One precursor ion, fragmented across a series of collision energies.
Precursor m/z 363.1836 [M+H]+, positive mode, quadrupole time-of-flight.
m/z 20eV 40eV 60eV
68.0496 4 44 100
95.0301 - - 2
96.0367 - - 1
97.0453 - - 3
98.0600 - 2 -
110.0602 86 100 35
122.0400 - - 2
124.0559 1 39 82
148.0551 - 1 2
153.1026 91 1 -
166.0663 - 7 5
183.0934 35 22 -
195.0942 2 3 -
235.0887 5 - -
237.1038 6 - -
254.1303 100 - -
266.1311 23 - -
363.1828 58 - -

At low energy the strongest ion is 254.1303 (C12H17FN3O2+), but at high energy 68.0496 (C4H6N+) outgrows it.
Label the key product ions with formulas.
266.1311 C13H17FN3O2+; 254.1303 C12H17FN3O2+; 183.0934 C9H12FN2O+; 153.1026 C8H13N2O+; 124.0559 C7H7FN+; 110.0602 C6H8NO+; 68.0496 C4H6N+
Assigned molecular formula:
C18H23FN4O3
Which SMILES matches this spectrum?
n1oc(C)c(CN(C)CC(=O)N(CCC(N)=O)c2ccc(F)cc2)c1C
Which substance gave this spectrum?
3-(2-{[(3,5-dimethyl-1,2-oxazol-4-yl)methyl](methyl)amino}-N-(4-fluorophenyl)acetamido)propanamide
